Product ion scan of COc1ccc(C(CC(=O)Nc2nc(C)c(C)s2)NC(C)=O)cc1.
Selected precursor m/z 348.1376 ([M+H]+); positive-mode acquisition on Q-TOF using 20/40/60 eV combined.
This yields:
87.0262(60), 129.0483(157), 133.0652(85), 136.0761(66), 155.0279(1000), 161.0602(199), 289.1006(69)
Ion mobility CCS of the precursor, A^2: 187.2
